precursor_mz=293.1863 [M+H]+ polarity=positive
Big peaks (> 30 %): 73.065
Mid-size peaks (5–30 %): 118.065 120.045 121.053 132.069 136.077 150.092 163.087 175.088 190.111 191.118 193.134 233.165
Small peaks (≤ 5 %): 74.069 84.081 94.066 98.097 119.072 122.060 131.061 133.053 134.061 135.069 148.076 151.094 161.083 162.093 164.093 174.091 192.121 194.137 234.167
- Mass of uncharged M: 292.1787
- Which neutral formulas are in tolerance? C16H24N2O3 (+1.1 ppm), C9H24N8OS (-1.2 ppm), C14H29O4P (-4.5 ppm), C15H29ClO3 (-5.1 ppm), C14H23F3N2O (+9.5 ppm); 13 CHNOPSFCl formulas within 10 ppm
- What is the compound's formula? C16H24N2O3
- How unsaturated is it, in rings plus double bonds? 6
- Canonical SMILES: CC(C)(OC)C(=O)N1CCN(c2ccccc2OC)CC1
- Exam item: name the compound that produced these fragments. 2-methoxy-1-[4-(2-methoxyphenyl)piperazin-1-yl]-2-methylpropan-1-one
- Which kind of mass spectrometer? Bruker timsTOF Pro 2
- CE: 40 eV
- CCS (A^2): 172.1
